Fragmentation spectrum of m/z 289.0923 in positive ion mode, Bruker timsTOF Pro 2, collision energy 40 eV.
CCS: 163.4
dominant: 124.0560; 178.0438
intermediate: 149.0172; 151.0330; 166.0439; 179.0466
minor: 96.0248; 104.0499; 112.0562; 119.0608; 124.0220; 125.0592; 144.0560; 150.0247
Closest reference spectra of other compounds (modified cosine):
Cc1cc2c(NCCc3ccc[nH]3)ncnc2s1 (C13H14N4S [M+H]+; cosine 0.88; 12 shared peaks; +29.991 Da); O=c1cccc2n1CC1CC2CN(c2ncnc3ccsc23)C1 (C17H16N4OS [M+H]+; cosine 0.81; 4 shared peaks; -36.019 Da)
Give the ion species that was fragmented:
[M+H]+
Suggest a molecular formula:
C14H13FN4S
Key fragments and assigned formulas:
178.0438 C8H8N3S+, 166.0439 C7H8N3S+, 151.0330 C7H7N2S+, 149.0172 C7H5N2S+, 124.0560 C7H7FN+
Substructures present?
pyridine; thiophene; pyrimidine; aryl fluoride
Please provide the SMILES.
Cc1cc2c(NCCc3ncccc3F)ncnc2s1
Name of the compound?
N-[2-(3-fluoropyridin-2-yl)ethyl]-6-methylthieno[2,3-d]pyrimidin-4-amine
